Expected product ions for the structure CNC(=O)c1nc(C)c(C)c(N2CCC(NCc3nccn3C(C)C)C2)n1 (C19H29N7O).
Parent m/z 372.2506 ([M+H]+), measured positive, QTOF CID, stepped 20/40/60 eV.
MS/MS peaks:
81.0453 -> 19
123.0922 -> 26
175.0985 -> 17
205.1099 -> 2
233.1399 -> 3
244.1563 -> 3
262.1669 -> 38
372.2513 -> 100
Collision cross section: 190.8
